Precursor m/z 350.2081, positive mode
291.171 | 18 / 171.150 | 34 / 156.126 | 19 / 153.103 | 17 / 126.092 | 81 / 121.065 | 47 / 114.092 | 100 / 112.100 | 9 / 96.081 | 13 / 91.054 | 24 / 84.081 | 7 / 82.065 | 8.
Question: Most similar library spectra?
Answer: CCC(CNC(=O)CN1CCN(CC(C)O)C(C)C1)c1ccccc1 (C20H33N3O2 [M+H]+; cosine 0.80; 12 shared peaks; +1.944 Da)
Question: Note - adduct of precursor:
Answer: [M+H]+
Question: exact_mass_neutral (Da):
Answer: 349.2002
Question: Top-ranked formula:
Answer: C18H27N3O4
Question: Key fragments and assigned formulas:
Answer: 291.171 C16H23N2O3+, 171.150 C9H19N2O+, 156.126 C8H16N2O+, 153.103 C8H13N2O+, 126.092 C7H12NO+, 121.065 C8H9O+, 114.092 C6H12NO+, 91.054 C7H7+
Question: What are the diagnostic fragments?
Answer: 91.054 = benzyl/tropylium
Question: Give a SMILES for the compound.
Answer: CNC(=O)C1(COC)CCCN1CC(=O)NCc1ccccc1OC
Question: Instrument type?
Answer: Bruker timsTOF Pro 2
Question: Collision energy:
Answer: 40 eV
Question: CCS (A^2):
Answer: 186.2
